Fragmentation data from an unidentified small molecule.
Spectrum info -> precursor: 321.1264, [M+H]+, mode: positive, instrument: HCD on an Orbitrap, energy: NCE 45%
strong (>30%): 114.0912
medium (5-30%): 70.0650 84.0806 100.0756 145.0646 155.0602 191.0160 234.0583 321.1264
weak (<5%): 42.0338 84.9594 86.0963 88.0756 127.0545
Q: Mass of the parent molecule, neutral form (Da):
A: 320.1195
Q: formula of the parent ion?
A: C16H21N2O3S+
Q: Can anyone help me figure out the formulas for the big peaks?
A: 234.0583 C12H12NO2S+, 191.0160 C10H7O2S+, 114.0912 C6H12NO+, 100.0756 C5H10NO+, 70.0650 C4H8N+
Q: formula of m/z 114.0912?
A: C6H12NO+
Q: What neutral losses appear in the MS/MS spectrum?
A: C4H9NO (morpholine) to 234.0583
Q: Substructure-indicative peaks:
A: 100.0756 = methylene-morpholinium
Q: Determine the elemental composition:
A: C16H20N2O3S
Q: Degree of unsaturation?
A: 8
Q: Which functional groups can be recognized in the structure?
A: tertiary amine, sulfonamide, benzene ring, morpholine
Q: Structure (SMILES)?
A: O=S(=O)(NCCN1CCOCC1)c1ccc2ccccc2c1
